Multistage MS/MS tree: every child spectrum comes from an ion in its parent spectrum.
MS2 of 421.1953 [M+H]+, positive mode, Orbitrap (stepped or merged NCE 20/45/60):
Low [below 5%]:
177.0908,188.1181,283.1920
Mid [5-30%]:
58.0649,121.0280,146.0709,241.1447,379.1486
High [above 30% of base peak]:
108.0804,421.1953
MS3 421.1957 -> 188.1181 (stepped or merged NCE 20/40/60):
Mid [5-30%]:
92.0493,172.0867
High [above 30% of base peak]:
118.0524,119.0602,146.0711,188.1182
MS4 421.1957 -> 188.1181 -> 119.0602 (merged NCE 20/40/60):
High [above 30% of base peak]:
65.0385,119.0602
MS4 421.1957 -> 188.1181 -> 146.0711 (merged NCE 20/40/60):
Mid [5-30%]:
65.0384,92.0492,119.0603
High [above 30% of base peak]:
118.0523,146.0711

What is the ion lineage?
C20H24F3N6O+ -(C9H10F3N3O)-> C11H14N3+ -(C4H7N)-> C7H7N2+
C20H24F3N6O+ -(C9H10F3N3O)-> C11H14N3+ -(C3H6)-> C8H8N3+
{"formula": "C20H23F3N6O", "smiles": "n1nc(CN2CC3CN(c4nc5ccccc5n4C(C)C)CC3C2)oc1C(F)(F)F"}
